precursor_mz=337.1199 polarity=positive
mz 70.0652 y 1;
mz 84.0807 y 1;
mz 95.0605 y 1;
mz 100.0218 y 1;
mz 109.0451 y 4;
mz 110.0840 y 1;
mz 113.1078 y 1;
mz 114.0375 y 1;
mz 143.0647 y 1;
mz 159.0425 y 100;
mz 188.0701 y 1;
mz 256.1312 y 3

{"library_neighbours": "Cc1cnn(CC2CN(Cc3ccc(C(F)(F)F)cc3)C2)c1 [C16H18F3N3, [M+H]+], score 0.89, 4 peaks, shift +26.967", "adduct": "[M+H]+", "formula": "C14H19F3N2O2S", "fragments": "159.0425 C8H6F3+, 109.0451 C7H6F+", "rdbe": "5", "groups": "primary amine, sulfonamide, benzene ring, piperidine, trifluoromethyl", "smiles": "CC1CC(N)CCN1S(=O)(=O)Cc1cccc(C(F)(F)F)c1", "instrument": "Bruker timsTOF Pro 2", "collision_energy": "40 eV", "ccs": "173.1"}
